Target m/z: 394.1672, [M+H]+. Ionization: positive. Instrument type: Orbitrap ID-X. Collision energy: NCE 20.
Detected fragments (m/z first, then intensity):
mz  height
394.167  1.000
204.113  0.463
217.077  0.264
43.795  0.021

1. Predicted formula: C21H20FN5O2
2. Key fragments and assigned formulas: 217.077 C12H10FN2O+; 204.113 C11H14N3O+
3. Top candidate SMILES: Cc1cc(C(=O)NCCn2nc(-c3ccc(F)cc3)ccc2=O)nc(C2CC2)n1
